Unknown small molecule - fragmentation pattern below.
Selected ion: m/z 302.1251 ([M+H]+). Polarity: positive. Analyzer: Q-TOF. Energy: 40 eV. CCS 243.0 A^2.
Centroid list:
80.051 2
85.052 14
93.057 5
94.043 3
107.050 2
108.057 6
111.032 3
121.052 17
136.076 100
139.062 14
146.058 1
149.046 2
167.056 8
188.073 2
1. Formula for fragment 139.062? C5H7N4O+
2. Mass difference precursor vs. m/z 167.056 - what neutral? C8H9NO
3. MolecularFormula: C14H15N5O3
4. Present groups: amide, lactam, methoxy, benzene ring
5. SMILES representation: COc1ccc(N2CC(C(=O)Nc3nnc[nH]3)CC2=O)cc1
